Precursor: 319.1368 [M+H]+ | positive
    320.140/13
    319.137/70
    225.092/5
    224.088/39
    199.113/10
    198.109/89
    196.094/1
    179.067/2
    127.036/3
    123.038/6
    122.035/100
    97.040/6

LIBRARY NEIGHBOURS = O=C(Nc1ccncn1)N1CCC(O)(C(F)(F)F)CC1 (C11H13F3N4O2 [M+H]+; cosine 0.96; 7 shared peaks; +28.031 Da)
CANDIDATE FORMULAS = C16H16F2N4O (+1.0 ppm), C19H15FN4 (+4.6 ppm), C11H23FO9 (-9.7 ppm); 49 CHNOPSFCl formulas within 10 ppm
FORMULA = C16H16F2N4O
PRECURSOR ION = C16H17F2N4O+
FRAGMENTS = 224.088 C12H12F2NO+; 198.109 C11H14F2N+; 122.035 C5H4N3O+
SMILES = c1c(C2CCCN(C(=O)Nc3ccnnc3)C2)ccc(F)c1F
INSTRUMENT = Bruker timsTOF Pro 2
COLLISION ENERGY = 20 eV
CCS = 171.0
